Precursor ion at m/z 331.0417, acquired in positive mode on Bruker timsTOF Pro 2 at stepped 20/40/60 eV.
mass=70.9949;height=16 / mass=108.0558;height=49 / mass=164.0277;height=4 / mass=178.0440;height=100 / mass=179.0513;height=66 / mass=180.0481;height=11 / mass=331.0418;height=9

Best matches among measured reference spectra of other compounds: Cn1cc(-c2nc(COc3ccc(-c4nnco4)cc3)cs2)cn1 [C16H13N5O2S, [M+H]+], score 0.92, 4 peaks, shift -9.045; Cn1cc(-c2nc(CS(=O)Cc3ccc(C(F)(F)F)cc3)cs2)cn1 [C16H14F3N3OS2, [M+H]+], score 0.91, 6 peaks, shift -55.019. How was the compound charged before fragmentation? [M+H]+. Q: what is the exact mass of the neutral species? 330.0342. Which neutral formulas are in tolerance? C15H11ClN4OS (+0.6 ppm), C15H13F3OS2 (-4.8 ppm), C12H11FN2O6S (+6.8 ppm), C9H16Cl2N4O3S (+7.3 ppm); 113 CHNOPSFCl formulas within 10 ppm. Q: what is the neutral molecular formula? C15H11ClN4OS. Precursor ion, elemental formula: C15H12ClN4OS+. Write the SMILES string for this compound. Cn1cc(-c2nc(COc3ccc(C#N)cc3Cl)cs2)cn1.
